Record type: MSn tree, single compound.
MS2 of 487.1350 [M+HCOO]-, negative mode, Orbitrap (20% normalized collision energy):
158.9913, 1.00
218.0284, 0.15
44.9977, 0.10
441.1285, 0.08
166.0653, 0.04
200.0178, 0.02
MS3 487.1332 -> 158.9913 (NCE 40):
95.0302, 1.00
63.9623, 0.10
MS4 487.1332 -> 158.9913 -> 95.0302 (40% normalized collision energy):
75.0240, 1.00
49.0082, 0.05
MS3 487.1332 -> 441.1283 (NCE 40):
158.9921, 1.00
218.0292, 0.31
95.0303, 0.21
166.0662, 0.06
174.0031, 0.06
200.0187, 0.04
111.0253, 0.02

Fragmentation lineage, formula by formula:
C24H24FN2O6S- -(CH2O2)-> C23H22FN2O4S-
FORMULA	C23H23FN2O4S
SMILES	O=S(=O)(c1ccc(F)cc1)N(CCO)CC(O)Cn1c2ccccc2c2ccccc21
